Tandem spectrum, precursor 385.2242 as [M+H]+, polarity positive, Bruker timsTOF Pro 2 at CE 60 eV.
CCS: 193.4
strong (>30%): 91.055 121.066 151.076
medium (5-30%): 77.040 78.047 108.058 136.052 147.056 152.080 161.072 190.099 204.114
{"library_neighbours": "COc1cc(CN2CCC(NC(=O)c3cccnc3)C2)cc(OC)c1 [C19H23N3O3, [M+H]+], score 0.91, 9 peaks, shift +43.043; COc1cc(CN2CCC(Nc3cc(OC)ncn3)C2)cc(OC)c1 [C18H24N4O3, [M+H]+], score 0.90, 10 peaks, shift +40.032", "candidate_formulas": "C12H30FN8O3P (+1.7 ppm), C21H28N4O3 (+2.0 ppm), C16H37ClN4S2 (+5.5 ppm), C20H32O7 (+5.5 ppm), C18H38ClO4P (-7.0 ppm); 59 CHNOPSFCl formulas within 10 ppm", "formula": "C21H28N4O3", "fragments": "151.076 C9H11O2+, 121.066 C8H9O+, 91.055 C7H7+", "diagnostic_ions": "91.055 = benzyl/tropylium, 77.040 = phenyl", "rdbe": "10", "smiles": "COc1cc(CN2CCC(Nc3ccc(C(=O)N(C)C)cn3)C2)cc(OC)c1"}
